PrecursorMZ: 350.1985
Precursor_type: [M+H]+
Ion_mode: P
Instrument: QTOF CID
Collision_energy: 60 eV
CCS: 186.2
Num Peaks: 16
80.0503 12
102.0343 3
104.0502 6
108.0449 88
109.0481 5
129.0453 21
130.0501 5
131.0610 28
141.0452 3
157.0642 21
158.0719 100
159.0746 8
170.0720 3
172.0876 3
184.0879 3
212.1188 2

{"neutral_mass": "349.1903", "precursor_ion": "C20H24N5O+", "fragments": "158.0719 C9H8N3+; 131.0610 C8H7N2+; 108.0449 C6H6NO+", "formula": "C20H23N5O", "rdbe": "12", "groups": "amide, aniline nitrogen, benzene ring, piperidine, pyrimidine", "smiles": "CN(C(=O)c1cccn1C)C1CCN(c2ncnc3ccccc23)CC1"}
